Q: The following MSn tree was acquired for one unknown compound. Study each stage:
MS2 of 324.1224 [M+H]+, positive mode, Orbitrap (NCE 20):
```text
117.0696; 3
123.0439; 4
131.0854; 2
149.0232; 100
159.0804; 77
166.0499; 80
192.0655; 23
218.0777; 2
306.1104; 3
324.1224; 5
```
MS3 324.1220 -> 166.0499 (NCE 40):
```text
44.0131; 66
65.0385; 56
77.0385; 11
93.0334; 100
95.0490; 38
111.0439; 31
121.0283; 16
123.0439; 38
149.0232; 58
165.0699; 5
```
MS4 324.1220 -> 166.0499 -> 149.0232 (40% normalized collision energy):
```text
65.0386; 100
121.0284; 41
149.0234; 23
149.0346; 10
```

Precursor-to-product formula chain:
C19H18NO4+ -(C11H10O)-> C8H8NO3+ -(H3N)-> C8H5O3+
Suggest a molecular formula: C19H17NO4
Translate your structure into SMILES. CC(Cc1cc2ccccc2o1)NC(=O)c1ccc2c(c1)OCO2
